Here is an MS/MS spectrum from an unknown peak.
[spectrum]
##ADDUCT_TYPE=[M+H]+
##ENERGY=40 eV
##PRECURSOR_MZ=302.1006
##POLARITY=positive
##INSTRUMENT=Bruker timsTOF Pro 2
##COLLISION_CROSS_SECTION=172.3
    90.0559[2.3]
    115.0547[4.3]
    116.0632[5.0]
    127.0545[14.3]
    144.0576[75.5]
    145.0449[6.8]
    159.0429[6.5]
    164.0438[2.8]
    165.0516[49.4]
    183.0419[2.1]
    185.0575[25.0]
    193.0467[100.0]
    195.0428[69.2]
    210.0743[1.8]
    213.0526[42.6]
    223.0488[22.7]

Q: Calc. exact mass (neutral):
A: 301.0926
Q: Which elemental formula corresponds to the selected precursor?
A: C14H15F3NO3+
Q: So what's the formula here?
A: C14H14F3NO3
Q: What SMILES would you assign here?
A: O=C(O)CCNC(=O)C1CC1c1cccc(C(F)(F)F)c1
Q: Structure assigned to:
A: 3-({2-[3-(trifluoromethyl)phenyl]cyclopropyl}formamido)propanoic acid
